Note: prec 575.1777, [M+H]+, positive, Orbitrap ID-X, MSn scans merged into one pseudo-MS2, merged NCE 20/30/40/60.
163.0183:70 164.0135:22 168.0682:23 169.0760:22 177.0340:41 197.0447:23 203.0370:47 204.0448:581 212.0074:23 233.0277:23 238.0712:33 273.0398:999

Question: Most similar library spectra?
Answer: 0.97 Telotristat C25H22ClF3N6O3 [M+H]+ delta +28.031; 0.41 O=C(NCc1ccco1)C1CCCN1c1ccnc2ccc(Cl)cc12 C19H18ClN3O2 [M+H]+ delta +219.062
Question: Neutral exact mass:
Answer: 574.1707
Question: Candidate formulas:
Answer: C27H26ClF3N6O3 (-0.5 ppm), C22H32ClN6O8P (-0.6 ppm), C18H28F6N4O10 (-0.9 ppm), C20H32Cl2F3N8O2P (-1.9 ppm), C25H39ClF3O3PS2 (-2.5 ppm); 379 CHNOPSFCl formulas within 5 ppm
Question: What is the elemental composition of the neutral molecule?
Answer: C27H26ClF3N6O3
Question: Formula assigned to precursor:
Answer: C27H27ClF3N6O3+
Question: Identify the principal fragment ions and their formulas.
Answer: 273.0398 C12H9ClF3N2+, 203.0370 C11H8ClN2+
Question: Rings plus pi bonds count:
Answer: 16
Question: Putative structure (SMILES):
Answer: CCOC(=O)C(N)Cc1ccc(-c2cc(OC(c3ccc(Cl)cc3-n3ccc(C)n3)C(F)(F)F)nc(N)n2)cc1
Question: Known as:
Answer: Telotristat ethyl
